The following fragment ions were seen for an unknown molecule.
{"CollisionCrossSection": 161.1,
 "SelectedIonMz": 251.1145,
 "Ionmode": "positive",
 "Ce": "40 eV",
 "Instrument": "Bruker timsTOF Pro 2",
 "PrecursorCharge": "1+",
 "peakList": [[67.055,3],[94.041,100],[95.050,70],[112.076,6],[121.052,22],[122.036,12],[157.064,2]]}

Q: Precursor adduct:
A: [M+H]+
Q: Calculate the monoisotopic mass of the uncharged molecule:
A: 250.1066
Q: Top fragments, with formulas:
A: 122.036 C5H4N3O+, 121.052 C5H5N4+, 112.076 C6H10NO+, 95.050 C6H7O+, 94.041 C4H4N3+
Q: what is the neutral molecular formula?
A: C11H14N4O3
Q: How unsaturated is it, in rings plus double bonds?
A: 7
Q: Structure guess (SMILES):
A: Nc1nccnc1C(=O)NC1CCCC1C(=O)O
